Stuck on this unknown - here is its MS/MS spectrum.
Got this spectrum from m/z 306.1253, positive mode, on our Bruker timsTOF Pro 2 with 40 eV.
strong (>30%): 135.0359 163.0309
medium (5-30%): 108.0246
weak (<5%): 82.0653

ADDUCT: [M+H]+
NEUTRAL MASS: 305.1176
PRECURSOR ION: C15H17FN3O3+
FRAGMENTS: 163.0309 C8H4FN2O+; 135.0359 C7H4FN2+
FORMULA: C15H16FN3O3
SMILES: O=C(O)CC1CCN(C(=O)c2ncc3c(F)cccn23)CC1
